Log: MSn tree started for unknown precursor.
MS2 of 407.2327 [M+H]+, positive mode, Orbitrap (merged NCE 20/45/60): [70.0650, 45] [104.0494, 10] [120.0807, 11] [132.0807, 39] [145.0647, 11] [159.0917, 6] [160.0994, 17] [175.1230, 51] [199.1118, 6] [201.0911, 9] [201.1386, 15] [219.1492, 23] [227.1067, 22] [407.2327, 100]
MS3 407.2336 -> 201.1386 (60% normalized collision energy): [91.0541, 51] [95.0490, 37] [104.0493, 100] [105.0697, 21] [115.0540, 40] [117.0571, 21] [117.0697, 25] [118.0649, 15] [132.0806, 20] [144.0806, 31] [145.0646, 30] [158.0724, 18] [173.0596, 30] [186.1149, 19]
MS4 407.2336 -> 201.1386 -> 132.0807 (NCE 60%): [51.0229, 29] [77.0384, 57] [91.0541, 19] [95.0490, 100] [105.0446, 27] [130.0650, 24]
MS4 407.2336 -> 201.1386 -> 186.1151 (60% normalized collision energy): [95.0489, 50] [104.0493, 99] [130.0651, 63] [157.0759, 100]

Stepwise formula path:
C25H31N2O3+ -(C12H14O3)-> C13H17N2+ -(C4H7N)-> C9H10N+
C25H31N2O3+ -(C12H14O3)-> C13H17N2+ -(CH3)-> C12H14N2+
FORMULA: C25H30N2O3
SMILES: OC(COc1ccc2oc3c(c2c1)CCCC3)CN1CCN(c2ccccc2)CC1
